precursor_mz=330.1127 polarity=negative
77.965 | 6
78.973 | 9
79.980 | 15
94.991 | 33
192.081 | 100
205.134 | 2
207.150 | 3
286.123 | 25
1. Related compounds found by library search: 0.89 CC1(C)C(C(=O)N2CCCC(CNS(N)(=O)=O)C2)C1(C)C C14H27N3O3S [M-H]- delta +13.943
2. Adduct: [M-H]-
3. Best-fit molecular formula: C13H21N3O5S
4. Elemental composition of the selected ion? C13H20N3O5S-
5. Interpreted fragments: 286.123 C12H20N3O3S-; 192.081 C6H14N3O2S-; 94.991 H3N2O2S-; 79.980 H2NO2S-; 78.973 HNO2S-
6. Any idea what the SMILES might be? NS(=O)(=O)NCC1CCCN(C(=O)C2(C(=O)O)CC=CC2)C1
7. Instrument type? Bruker timsTOF Pro 2
8. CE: 40 eV
9. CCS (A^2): 179.8
